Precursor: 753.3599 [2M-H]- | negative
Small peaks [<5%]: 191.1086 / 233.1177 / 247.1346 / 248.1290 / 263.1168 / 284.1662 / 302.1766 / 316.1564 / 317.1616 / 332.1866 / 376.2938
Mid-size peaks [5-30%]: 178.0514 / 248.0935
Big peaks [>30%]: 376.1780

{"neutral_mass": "377.1838", "formula": "C20H27NO6", "fragments": "376.1780 C20H26NO6-, 248.0935 C13H14NO4-, 178.0514 C9H8NO3-", "smiles": "C1CCC(Oc2ccc(C(=O)N(CC(=O)O)C3CCOCC3)cc2OC)C1", "instrument": "Bruker timsTOF Pro 2", "collision_energy": "stepped 20/40/60 eV", "ccs": "276.6"}
